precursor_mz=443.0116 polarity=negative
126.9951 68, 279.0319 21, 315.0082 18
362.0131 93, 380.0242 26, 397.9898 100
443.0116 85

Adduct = [M-H]-
Formula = C22H15Cl3N2O2
Fragments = 397.9898 C21H11Cl3NO-, 380.0242 C21H12Cl2NO2-, 362.0131 C21H10Cl2NO-, 315.0082 C16H9Cl2N2O-, 279.0319 C16H8ClN2O-, 126.9951 C6H4ClO-
Rdbe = 15
Smiles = Cc1cc(C(C#N)c2ccc(Cl)cc2)c(Cl)cc1NC(=O)c1cc(Cl)ccc1O
Name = ZT-1a
Instrument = Orbitrap ID-X
Collision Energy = NCE 45
